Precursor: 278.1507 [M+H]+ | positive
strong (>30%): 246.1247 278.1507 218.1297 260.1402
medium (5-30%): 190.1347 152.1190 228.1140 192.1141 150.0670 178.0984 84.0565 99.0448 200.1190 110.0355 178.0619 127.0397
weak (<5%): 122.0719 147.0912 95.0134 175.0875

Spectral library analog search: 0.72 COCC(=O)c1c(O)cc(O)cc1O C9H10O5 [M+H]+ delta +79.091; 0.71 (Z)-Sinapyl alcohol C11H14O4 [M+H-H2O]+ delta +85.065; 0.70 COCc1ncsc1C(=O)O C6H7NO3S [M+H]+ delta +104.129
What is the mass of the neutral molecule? 277.1426
What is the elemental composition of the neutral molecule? C14H19N3O3
Precursor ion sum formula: C14H20N3O3+
Q: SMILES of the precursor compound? COC(=O)C1CC1C(=O)Nc1cc(C2CCCC2)[nH]n1
MS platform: Bruker timsTOF Pro 2
Energy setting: 20/40/60 eV combined
Collision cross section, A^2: 174.6
